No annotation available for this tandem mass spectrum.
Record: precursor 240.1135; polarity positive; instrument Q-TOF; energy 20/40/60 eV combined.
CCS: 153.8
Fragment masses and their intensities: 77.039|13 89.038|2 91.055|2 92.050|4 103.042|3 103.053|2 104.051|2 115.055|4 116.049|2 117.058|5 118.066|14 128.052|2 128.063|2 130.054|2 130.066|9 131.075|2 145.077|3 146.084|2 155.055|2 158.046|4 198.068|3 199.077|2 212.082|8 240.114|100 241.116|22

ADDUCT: [M+H-NH3]+
NEUTRAL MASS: 256.1324
PRECURSOR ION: C14H14N3O+
FRAGMENTS: 212.082 C12H10N3O+; 198.068 C11H8N3O+; 103.042 C7H5N+; 77.039 C6H5+
NEUTRAL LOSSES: C2H4 (ethylene) to 212.082
DIAGNOSTIC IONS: 77.039 = phenyl
FORMULA: C14H16N4O
RDBE: 9
GROUPS: urea, benzene ring, pyrazole
SMILES: Cc1c(C2CC2)nn(-c2ccccc2)c1NC(N)=O
